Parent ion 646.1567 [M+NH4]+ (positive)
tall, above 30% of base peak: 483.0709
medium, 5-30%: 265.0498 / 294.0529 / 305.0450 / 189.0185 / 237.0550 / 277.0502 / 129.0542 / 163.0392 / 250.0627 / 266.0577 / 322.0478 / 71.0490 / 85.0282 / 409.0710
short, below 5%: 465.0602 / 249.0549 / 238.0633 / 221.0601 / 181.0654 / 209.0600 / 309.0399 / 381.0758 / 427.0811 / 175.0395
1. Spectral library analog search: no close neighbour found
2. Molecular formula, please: C33H24O13
3. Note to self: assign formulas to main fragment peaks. 483.0709 C27H15O9+; 305.0450 C18H9O5+; 189.0185 C10H5O4+
4. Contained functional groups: phenol; alcohol; glycoside; benzene ring
5. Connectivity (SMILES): CC1OC(Oc2ccc3ccc(=O)oc3c2-c2c(O)ccc3cc(Oc4ccc5ccc(=O)oc5c4)c(=O)oc23)C(O)C(O)C1O
6. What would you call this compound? Edgeworoside A
7. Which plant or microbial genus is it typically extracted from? Edgeworthia
8. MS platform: Orbitrap ID-X
9. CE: stepped or merged NCE 15/20/60
